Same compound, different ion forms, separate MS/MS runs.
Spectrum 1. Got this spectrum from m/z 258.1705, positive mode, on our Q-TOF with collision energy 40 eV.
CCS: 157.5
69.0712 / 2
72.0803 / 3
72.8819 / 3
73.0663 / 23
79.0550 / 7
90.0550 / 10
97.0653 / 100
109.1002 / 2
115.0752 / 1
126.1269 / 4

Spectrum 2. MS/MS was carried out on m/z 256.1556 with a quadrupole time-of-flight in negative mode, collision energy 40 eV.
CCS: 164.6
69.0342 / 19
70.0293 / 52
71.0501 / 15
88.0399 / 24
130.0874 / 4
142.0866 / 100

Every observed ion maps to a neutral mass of 257.1632 from 258.1705 as [M+H]+, 257.1629 from 256.1556 as [M-H]-.
Q: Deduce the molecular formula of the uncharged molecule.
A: C13H23NO4
Q: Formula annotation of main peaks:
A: from the [M-H]- precursor, 142.0866 C7H12NO2-, 88.0399 C3H6NO2-, 71.0501 C4H7O-, 70.0293 C3H4NO-, 69.0342 C4H5O-
Q: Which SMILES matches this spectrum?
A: O(CC1CC1)C(C)C(=O)NC(C)(CC)CC(=O)O
